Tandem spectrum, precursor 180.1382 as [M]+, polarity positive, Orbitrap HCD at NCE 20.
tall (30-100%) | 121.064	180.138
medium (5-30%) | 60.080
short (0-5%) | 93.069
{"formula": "C11H18NO+", "precursor_ion": "C11H18NO+", "diagnostic_ions": "60.080 = protonated trimethylamine", "np_class": "Alkaloids / Tyrosine alkaloids", "groups": "phenol, quaternary ammonium, benzene ring", "smiles": "C[N+](C)(C)CCc1ccc(O)cc1", "name": "Candicine"}
